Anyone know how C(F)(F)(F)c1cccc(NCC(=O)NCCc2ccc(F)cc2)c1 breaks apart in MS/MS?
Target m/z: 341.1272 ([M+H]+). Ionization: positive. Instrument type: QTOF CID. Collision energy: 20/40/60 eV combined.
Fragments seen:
174.0531 = 100 C8H7F3N+
123.0609 = 31 C8H8F+
140.0875 = 21 C8H11FN+
103.0546 = 10 C8H7+
127.0358 = 9 C7H5F2+
341.1278 = 9 C17H17F4N2O+
145.0264 = 9 C7H4F3+
154.0467 = 3 C8H6F2N+
